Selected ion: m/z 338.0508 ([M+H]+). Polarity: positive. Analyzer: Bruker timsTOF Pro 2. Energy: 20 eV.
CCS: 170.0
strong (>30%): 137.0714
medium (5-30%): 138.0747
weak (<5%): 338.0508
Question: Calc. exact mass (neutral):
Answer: 337.0426
Question: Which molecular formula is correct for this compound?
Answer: C14H16BrN3O2
Question: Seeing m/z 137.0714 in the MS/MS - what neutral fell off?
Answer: C7H8BrNO
Question: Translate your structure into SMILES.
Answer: COc1ccc(Br)c(NC(=O)c2cc(C(C)C)[nH]n2)c1
Question: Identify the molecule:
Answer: N-(2-bromo-5-methoxyphenyl)-5-(propan-2-yl)-1H-pyrazole-3-carboxamide
